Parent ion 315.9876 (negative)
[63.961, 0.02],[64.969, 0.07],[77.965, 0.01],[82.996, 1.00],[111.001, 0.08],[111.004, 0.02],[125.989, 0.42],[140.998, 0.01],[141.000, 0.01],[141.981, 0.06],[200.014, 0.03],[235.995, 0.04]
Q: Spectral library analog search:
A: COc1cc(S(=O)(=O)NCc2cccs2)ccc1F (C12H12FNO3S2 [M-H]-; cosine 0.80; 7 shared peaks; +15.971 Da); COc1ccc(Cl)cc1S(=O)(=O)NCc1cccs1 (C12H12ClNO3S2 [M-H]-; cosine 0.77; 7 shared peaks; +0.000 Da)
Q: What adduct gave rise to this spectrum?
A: [M-H]-
Q: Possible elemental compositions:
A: C12H12ClNO3S2 (+0.5 ppm), C8H2F3N7O2S (+1.9 ppm), C16H3F4NS (+8.3 ppm); 72 CHNOPSFCl formulas within 10 ppm
Q: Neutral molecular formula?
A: C12H12ClNO3S2
Q: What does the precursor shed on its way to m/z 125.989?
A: C6H8NO2S2
Q: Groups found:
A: methoxy, sulfonamide, benzene ring, thiophene, aryl chloride
Q: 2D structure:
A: COc1cc(S(=O)(=O)NCc2cccs2)ccc1Cl
Q: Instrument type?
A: Bruker timsTOF Pro 2
Q: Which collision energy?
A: 60 eV
Q: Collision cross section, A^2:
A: 168.4
